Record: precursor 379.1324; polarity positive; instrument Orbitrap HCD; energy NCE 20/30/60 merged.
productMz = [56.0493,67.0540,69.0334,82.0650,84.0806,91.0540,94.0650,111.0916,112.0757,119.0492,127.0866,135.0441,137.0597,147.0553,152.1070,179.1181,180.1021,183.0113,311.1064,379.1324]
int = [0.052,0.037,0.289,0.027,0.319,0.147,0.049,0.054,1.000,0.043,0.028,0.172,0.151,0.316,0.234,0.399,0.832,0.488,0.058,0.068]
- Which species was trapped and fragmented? [M+H]+
- What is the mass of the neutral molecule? 378.1249
- Proposed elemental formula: C18H22N2O5S
- Major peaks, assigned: 183.0113 C8H7O3S+; 180.1021 C10H14NO2+; 179.1181 C10H15N2O+; 152.1070 C9H14NO+; 147.0553 C8H7N2O+; 112.0757 C6H10NO+; 84.0806 C5H10N+; 69.0334 C4H5O+
- SMILES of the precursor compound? O=C(NS(=O)(=O)c1ccc2c(c1)CCO2)C1CCN(C(=O)C2CC2)CC1
